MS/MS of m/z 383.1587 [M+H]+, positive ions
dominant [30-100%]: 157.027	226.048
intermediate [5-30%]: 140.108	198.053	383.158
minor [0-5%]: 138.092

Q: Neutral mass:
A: 382.1504
Q: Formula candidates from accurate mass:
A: C16H23ClN6O3 (-1.6 ppm), C10H23F4N6O3P (+2.3 ppm), C19H21F3N2O3 (+2.6 ppm), C10H26F3N6O2PS (-3.5 ppm), C17H26N4O2S2 (+4.5 ppm); 108 CHNOPSFCl formulas within 10 ppm
Q: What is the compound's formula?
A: C19H21F3N2O3
Q: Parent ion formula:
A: C19H22F3N2O3+
Q: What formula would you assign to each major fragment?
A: 226.048 C11H7F3NO+; 198.053 C10H7F3N+; 140.108 C8H14NO+
Q: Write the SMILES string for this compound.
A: Cn1c(C(=O)N2CCCCC2CCC(=O)O)cc2cc(C(F)(F)F)ccc21
Q: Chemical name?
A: 3-{1-[1-methyl-5-(trifluoromethyl)-1H-indole-2-carbonyl]piperidin-2-yl}propanoic acid
Q: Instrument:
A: Bruker timsTOF Pro 2
Q: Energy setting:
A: stepped 20/40/60 eV
Q: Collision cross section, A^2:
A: 189.8
